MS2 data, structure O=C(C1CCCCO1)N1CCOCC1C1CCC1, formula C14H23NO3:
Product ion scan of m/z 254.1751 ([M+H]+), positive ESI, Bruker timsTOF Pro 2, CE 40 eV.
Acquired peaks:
65.0386; 2 = C5H5+ / 67.0545; 25 = C5H7+ / 72.0445; 10 = C3H6NO+ / 79.0543; 9 = C6H7+ / 81.0698; 10 = C6H9+ / 85.0648; 100 = C5H9O+ / 142.1237; 6 = C8H16NO+ / 156.1034; 3 = C8H14NO2+
